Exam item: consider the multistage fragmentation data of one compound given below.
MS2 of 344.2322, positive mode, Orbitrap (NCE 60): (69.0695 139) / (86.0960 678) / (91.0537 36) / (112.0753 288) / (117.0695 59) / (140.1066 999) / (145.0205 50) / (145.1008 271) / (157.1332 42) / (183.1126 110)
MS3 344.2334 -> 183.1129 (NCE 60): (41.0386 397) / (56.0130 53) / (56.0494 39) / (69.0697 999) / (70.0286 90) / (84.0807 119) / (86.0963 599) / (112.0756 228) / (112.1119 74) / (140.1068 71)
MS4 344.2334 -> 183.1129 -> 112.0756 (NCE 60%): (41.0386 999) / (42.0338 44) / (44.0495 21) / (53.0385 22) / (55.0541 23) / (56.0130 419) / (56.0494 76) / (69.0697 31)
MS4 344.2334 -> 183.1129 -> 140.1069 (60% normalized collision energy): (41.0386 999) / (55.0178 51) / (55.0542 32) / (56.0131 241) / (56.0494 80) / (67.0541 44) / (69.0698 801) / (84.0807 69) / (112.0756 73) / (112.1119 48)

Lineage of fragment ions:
C20H30N3O2+ -(C11H15N)-> C9H15N2O2+ -(C3H5NO)-> C6H10NO+
C20H30N3O2+ -(C11H15N)-> C9H15N2O2+ -(CHNO)-> C8H14NO+
The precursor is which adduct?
[M+H]+
Chemical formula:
C20H29N3O2
Candidate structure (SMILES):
O=C(NCCC(=O)N1CCCCC1)NCC1CCCc2ccccc21
